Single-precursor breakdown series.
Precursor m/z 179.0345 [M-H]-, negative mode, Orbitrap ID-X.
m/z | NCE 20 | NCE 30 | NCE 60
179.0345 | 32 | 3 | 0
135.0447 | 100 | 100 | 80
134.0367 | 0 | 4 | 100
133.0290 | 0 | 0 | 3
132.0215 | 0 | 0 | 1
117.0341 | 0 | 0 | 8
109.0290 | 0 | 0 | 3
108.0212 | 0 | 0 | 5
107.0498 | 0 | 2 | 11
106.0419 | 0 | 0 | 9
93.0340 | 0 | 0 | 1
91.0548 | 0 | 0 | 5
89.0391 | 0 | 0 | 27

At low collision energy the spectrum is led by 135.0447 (C8H7O2-); at high energy, 134.0367 (C8H6O2-) takes over.
1. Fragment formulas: 135.0447 C8H7O2-, 134.0367 C8H6O2-, 107.0498 C7H7O-, 89.0391 C7H5-
2. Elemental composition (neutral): C9H8O4
3. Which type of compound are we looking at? Phenylpropanoids and polyketides > Cinnamic acids and derivatives > Hydroxycinnamic acids and derivatives
4. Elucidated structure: O=C(O)C=Cc1ccc(O)c(O)c1
5. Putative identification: caffeic acid
